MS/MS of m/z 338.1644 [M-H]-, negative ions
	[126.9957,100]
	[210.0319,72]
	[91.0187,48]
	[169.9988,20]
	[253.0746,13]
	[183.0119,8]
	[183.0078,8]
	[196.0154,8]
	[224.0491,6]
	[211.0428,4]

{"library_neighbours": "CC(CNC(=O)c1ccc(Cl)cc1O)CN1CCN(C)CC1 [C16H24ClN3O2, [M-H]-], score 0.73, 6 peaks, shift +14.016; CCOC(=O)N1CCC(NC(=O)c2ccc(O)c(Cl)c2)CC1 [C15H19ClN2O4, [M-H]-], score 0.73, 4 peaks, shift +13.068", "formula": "C17H26ClN3O2", "fragments": "210.0319 C10H9ClNO2-, 126.9957 C6H4ClO-, 91.0187 C6H3O-", "groups": "amide; phenol; tertiary amine; benzene ring; piperazine; aryl chloride", "smiles": "CCN1CCN(CC(C)CNC(=O)c2ccc(Cl)cc2O)CC1", "instrument": "Bruker timsTOF Pro 2", "collision_energy": "60 eV", "ccs": "187.3"}
